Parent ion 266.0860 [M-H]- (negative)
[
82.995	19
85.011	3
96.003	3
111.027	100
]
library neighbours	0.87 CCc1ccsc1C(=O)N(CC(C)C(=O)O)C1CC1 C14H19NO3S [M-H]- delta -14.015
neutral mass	267.0929
formula	C13H17NO3S
precursor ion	C13H16NO3S-
fragments	111.027 C6H7S-, 82.995 C4H3S-
groups	carboxylic acid, amide, pyrrolidine, thiophene
smiles	CCc1ccsc1C(=O)N1CCC(C)(C(=O)O)C1
instrument	Bruker timsTOF Pro 2
collision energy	40 eV
ccs	229.9
